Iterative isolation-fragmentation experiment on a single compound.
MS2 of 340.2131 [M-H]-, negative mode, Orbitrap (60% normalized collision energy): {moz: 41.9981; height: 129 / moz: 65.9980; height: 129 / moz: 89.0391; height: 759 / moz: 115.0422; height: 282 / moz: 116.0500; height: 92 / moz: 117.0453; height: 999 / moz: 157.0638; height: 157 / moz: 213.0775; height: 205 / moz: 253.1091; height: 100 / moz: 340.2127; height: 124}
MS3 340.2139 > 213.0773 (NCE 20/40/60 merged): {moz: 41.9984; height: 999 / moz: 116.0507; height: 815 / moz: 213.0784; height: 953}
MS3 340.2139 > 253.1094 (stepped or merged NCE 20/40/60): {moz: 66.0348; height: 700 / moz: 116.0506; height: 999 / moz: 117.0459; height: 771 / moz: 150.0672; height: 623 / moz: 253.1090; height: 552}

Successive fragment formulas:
C19H26N5O- -(C8H17N)-> C11H9N4O-
C19H26N5O- -(C5H13N)-> C14H13N4O-
- Molecular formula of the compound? C19H27N5O
- Which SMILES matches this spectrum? CC(C)N(C)CC1CCN(C(=O)c2n[nH]nc2-c2ccccc2)CC1
